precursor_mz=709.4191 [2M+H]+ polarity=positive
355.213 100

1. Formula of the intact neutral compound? C20H26N4O2
2. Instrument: Bruker timsTOF Pro 2
3. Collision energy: 20 eV
4. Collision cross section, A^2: 258.9
